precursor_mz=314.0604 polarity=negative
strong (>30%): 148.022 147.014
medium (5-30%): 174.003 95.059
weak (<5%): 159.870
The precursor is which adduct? [M-H]-. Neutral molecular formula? C15H13N3O3S. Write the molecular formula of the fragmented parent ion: C15H12N3O3S-. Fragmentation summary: 174.003 C9H4NOS-; 148.022 C8H6NS-. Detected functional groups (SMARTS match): carboxylic acid; amide; benzene ring; thiophene; pyrazole. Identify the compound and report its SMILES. CCn1cc(C(=O)Nc2ccc3sc(C(=O)O)cc3c2)cn1. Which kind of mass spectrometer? Bruker timsTOF Pro 2. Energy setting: 60 eV. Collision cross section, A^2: 256.8.
